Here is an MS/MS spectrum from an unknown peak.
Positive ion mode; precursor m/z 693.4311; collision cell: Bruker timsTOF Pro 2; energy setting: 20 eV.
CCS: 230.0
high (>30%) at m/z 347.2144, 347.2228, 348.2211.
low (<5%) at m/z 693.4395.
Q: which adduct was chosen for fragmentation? [2M+H]+
Provide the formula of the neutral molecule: C17H26N6O2
Structure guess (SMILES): CCC(CC)n1ncc(C(=O)N2CCC(c3nc(=O)[nH][nH]3)CC2)c1C
